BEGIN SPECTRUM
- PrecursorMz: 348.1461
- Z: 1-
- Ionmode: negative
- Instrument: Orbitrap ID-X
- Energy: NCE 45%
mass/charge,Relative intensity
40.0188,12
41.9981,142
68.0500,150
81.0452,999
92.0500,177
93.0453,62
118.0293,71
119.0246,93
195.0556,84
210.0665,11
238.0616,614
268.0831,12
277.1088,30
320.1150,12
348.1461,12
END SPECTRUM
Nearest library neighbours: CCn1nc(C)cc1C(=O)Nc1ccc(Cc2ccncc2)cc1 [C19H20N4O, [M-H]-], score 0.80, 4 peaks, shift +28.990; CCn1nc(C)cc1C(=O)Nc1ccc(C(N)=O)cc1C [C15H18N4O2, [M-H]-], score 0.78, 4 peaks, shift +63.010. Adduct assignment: [M-H]-. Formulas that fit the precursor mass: C16H23ClF3N3 (+0.3 ppm), C14H20ClN9 (+1.0 ppm), C19H19N5O2 (-1.4 ppm), C10H25ClFN5O5 (+1.6 ppm), C14H27F4NS2 (+3.6 ppm); 27 CHNOPSFCl formulas within 5 ppm. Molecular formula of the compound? C19H19N5O2. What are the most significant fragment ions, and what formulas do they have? 238.0616 C13H8N3O2-, 195.0556 C12H7N2O-, 119.0246 C6H3N2O-, 118.0293 C7H4NO-, 93.0453 C5H5N2-, 92.0500 C6H6N-, 81.0452 C4H5N2-, 41.9981 CNO-. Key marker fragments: 41.9981 = cyanate. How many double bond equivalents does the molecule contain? 13. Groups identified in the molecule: amide, benzene ring, pyridine, pyrazole. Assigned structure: CCn1nc(C)cc1C(=O)Nc1cccc(C(=O)Nc2ccccn2)c1.
